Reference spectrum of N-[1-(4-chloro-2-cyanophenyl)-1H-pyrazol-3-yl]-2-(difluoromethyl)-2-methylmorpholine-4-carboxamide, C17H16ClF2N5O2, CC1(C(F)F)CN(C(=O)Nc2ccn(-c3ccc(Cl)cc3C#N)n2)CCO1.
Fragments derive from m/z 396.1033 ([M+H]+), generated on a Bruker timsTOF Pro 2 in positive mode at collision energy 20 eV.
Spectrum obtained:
**strong (above 30% of base peak)** 245.023,396.104
**medium (5-30%)** 178.068,152.088
**weak (below 5%)** 70.029
CCS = 189.6
